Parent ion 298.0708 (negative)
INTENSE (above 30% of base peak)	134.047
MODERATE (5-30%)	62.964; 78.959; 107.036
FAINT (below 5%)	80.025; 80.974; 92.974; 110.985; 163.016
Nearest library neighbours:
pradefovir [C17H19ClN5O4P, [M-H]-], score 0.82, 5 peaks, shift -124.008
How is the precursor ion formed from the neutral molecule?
[M-H]-
What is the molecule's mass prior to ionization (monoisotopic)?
299.0783
From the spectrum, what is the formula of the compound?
C10H14N5O4P
Identify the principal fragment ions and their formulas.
163.016 C5H8O4P-, 134.047 C5H4N5-, 78.959 O3P-, 62.964 O2P-
What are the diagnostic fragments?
78.959 = metaphosphate
Compound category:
Imidazopyrimidines / Purines and purine derivatives
Give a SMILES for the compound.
Nc1ncc2ncn(CC3(OCP(=O)(O)O)CC3)c2n1
What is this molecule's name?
Besifovir
Which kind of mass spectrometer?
Orbitrap ID-X
Which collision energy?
NCE 60
